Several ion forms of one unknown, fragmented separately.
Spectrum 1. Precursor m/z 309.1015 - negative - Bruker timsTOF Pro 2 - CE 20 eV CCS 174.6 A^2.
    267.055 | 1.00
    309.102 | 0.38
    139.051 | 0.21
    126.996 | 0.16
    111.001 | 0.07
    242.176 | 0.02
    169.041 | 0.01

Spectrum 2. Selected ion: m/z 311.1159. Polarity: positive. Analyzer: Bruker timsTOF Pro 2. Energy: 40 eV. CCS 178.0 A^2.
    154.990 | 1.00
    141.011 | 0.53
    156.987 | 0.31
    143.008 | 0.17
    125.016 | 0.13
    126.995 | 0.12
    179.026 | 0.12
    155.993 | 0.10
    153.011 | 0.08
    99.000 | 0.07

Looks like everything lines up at 310.1088 from 309.1015 as [M-H]-; 310.1086 from 311.1159 as [M+H]+ neutral.
Which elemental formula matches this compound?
C15H19ClN2O3
Determine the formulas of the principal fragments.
from the [M-H]- precursor, 267.055 C12H12ClN2O3-, 139.051 C6H7N2O2-, 126.996 C6H4ClO-, 111.001 C6H4Cl-
Proposed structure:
CCCOc1ccc(Cl)cc1C(=O)NCC1CCC(=O)N1
